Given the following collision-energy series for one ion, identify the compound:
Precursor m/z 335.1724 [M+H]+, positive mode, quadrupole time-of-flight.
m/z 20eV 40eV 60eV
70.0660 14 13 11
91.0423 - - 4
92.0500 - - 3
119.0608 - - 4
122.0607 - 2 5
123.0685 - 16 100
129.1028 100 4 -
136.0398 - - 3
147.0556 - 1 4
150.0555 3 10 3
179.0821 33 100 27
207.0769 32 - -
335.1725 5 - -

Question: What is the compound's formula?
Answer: C16H22N4O4
Question: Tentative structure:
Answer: CNC(=O)C1CCCN1C(=O)CNC(=O)c1cc(C)nc(OC)c1
